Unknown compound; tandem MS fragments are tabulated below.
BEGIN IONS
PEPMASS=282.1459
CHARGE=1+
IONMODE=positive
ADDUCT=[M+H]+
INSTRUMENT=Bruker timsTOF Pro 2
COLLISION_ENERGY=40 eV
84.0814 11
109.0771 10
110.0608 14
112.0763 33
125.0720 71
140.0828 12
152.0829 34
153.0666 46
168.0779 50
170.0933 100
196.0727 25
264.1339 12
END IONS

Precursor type [M+H]+; M(neutral) = 282.1459 - 1.0073 = 281.1386 Da.
The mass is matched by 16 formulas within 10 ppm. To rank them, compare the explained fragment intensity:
C13H19N3O4 +3.8 ppm, 100%
C11H16FN7O -5.0 ppm, 91%
C11H24NO5P -2.1 ppm, 83%
Assigned: C13H19N3O4; ppm error +3.8; rings + double bonds 6.
Going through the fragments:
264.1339 C13H18N3O3+, loss of water (H2O)
196.0727 C8H10N3O3+, loss of C5H10O
170.0933 C7H12N3O2+, loss of C6H8O2
168.0779 C7H10N3O2+, loss of C6H10O2
153.0666 C7H9N2O2+, loss of C6H11NO2
152.0829 C7H10N3O+, loss of C6H10O3
125.0720 C6H9N2O+, loss of C7H11NO3
112.0763 C6H10NO+, loss of C7H10N2O3
110.0608 C6H8NO+, loss of C7H12N2O3
Annotation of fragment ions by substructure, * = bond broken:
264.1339 *CCC(C(=O)N1CCC(c2n[nH]c(=O)o2)CC1)C(*)C
196.0727 *C(=O)N1CCC(c2n[nH]c(=O)o2)CC1
170.0933 *N1CCC(c2n[nH]c(=O)o2)CC1
168.0779 *N1CCC(c2n[nH]c(=O)o2)CC1
Taken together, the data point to 5-[1-(2-methyloxolane-3-carbonyl)piperidin-4-yl]-2,3-dihydro-1,3,4-oxadiazol-2-one (C13H19N3O4; CC1OCCC1C(=O)N1CCC(c2n[nH]c(=O)o2)CC1).
